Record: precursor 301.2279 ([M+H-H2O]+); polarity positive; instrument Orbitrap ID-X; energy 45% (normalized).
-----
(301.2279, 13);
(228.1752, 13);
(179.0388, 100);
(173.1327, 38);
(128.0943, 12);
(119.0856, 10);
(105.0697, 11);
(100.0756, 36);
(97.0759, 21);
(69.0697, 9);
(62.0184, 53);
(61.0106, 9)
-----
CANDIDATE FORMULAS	C19H30N2O2 (+1.4 ppm), C14H31ClN6 (+4.1 ppm), C18H35ClO2 (-4.3 ppm); 6 CHNOPSFCl formulas within 5 ppm
FORMULA	C19H30N2O2
GROUPS	alcohol; tertiary amine; benzene ring; piperazine
SMILES	OCCN1CCN(CC(O)c2ccc(C3CCCC3)cc2)CC1
